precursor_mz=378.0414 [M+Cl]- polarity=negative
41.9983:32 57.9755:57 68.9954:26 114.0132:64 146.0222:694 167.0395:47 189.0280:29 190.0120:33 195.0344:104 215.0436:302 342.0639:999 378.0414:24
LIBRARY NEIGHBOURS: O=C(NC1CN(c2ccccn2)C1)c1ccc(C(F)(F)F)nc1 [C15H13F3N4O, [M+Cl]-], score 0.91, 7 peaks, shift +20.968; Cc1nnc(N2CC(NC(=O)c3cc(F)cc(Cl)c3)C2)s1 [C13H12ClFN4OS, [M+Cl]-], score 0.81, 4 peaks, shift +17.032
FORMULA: C13H12F3N5OS
PRECURSOR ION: C13H12ClF3N5OS-
SMILES: c1cc(C(=O)NC2CN(c3nnc(C)s3)C2)cnc1C(F)(F)F
INSTRUMENT: Orbitrap ID-X, MSn scans merged into one pseudo-MS2
COLLISION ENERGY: stepped or merged NCE 15/20/40/60
